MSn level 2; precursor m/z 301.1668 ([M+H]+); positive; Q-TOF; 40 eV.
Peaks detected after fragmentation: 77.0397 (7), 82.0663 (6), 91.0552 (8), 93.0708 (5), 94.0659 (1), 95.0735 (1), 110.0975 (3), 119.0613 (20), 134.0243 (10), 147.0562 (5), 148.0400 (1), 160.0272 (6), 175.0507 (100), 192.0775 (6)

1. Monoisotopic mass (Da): 300.1586
2. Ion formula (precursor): C16H21N4O2+
3. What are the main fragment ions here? 175.0507 C9H7N2O2+, 134.0243 C7H4NO2+, 119.0613 C7H7N2+
4. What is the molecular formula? C16H20N4O2
5. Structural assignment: Cn1cc(-c2ccoc2C(=O)NC2CC(N)C23CCC3)cn1
6. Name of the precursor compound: N-{3-aminospiro[3.3]heptan-1-yl}-3-(1-methyl-1H-pyrazol-4-yl)furan-2-carboxamide
